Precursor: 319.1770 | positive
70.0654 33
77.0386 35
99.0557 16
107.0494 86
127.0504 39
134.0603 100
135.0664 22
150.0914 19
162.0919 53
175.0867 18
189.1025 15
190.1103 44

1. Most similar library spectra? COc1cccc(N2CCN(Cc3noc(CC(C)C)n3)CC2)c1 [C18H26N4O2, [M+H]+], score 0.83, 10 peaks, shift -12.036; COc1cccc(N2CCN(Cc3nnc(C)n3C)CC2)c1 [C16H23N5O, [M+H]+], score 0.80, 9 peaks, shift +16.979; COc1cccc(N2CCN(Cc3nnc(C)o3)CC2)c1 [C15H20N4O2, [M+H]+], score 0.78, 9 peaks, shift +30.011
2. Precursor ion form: [M+H]+
3. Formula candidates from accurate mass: C11H25F3N4OS (-1.2 ppm), C16H22N4O3 (+1.7 ppm), C13H23FN4O4 (-1.9 ppm); 23 CHNOPSFCl formulas within 10 ppm
4. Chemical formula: C16H22N4O3
5. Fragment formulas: 190.1103 C11H14N2O+; 162.0919 C10H12NO+; 134.0603 C8H8NO+; 127.0504 C5H7N2O2+; 107.0494 C7H7O+
6. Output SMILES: COc1cccc(N2CCN(CC(=O)N3CCNC3=O)CC2)c1
7. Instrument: Bruker timsTOF Pro 2
8. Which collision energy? 60 eV
9. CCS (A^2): 180.8
